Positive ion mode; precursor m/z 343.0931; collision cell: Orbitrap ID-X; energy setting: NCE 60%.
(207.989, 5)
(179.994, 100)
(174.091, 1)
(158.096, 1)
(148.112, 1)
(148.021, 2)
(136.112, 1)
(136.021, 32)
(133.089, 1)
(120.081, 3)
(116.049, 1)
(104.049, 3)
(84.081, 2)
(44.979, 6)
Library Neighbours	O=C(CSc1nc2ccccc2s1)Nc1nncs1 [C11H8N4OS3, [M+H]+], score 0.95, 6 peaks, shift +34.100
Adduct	[M+H]+
Neutral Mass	342.0861
Formula	C18H18N2OS2
Fragments	207.989 C9H6NOS2+, 179.994 C8H6NS2+, 136.021 C7H6NS+, 44.979 CHS+
Smiles	CCc1cccc(C)c1NC(=O)CSc1nc2ccccc2s1
